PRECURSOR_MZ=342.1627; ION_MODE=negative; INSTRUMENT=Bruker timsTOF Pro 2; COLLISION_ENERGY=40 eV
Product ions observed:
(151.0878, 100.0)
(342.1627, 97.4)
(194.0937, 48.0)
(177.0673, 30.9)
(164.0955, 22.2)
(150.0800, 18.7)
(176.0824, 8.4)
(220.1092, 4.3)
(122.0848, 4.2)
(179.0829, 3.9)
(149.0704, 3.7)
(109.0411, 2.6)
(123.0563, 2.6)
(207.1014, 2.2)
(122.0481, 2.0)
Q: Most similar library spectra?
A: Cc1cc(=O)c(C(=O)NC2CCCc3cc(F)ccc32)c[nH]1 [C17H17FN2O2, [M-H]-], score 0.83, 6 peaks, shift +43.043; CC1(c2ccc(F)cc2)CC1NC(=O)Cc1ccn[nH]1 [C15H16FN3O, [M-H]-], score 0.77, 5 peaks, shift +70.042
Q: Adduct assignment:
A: [M-H]-
Q: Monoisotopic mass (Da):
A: 343.1696
Q: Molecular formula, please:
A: C19H22FN3O2
Q: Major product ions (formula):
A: 194.0937 C9H12N3O2-, 177.0673 C9H9N2O2-, 151.0878 C8H11N2O-
Q: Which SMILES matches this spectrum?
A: Cc1nc(C(C)C)[nH]c(=O)c1C(=O)N1CCC(c2ccc(F)cc2)C1
